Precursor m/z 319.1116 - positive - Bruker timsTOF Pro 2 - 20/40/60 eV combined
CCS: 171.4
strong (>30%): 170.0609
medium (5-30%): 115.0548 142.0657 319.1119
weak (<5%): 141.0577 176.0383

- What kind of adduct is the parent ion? [M+H]+
- What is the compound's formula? C16H18N2O3S
- Proposed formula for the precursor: C16H19N2O3S+
- What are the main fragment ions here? 170.0609 C11H8NO+, 142.0657 C10H8N+
- What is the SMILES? CS(=O)(=O)C1CCN(C(=O)c2c[nH]cc2-c2ccccc2)C1
